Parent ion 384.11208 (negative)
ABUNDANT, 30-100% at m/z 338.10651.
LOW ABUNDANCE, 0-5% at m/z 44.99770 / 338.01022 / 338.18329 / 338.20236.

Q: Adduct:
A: [M+HCOO]-
Q: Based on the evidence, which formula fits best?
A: C19H18ClN3O
Q: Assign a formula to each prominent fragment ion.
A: 338.10651 C19H17ClN3O-
Q: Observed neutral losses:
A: CH2O2 (formic acid from the adduct) to 338.10651
Q: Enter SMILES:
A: O=C(Cc1c[nH]c2ncccc12)NC1(c2ccc(Cl)cc2)CCC1
Q: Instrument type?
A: Orbitrap ID-X
Q: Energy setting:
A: NCE 15
